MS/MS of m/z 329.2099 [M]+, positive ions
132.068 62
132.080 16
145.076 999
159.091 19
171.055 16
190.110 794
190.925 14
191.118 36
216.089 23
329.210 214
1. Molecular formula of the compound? C19H27N3O2
2. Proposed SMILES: COCCn1cc(NC(=O)NC2CCCCC2C)c2ccccc21
3. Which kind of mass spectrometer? Orbitrap ID-X
4. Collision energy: merged NCE 20/30/60
